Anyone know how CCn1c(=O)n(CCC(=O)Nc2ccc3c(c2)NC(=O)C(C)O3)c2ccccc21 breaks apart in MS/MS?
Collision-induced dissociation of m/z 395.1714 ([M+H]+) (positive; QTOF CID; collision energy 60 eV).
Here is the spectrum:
92.0500(3) 119.0607(54) 135.0556(5) 147.0556(35) 147.0922(8) 162.0554(3) 163.0869(11) 175.0868(100) 215.0817(4)
